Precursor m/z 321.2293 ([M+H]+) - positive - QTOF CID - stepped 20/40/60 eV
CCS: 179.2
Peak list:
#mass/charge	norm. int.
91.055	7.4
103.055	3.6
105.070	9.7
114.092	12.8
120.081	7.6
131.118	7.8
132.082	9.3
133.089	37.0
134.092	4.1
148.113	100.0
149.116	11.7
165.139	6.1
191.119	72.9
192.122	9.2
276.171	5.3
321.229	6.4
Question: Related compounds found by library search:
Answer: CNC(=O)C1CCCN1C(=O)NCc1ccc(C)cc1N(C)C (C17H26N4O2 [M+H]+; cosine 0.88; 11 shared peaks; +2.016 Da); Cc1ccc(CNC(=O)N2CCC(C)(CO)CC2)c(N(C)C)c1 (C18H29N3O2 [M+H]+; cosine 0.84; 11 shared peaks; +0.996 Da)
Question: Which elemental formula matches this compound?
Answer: C17H28N4O2
Question: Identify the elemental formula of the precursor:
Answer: C17H29N4O2+
Question: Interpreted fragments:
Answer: 191.119 C11H15N2O+, 148.113 C10H14N+, 133.089 C9H11N+, 132.082 C9H10N+, 131.118 C6H15N2O+, 120.081 C8H10N+, 114.092 C6H12NO+, 105.070 C8H9+
Question: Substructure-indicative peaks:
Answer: 91.055 = benzyl/tropylium
Question: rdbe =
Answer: 6
Question: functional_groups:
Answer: amide, tertiary amine, urea, benzene ring
Question: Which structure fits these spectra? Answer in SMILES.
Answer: CC(C)C(=O)NCCNC(=O)NC(CN(C)C)c1ccccc1
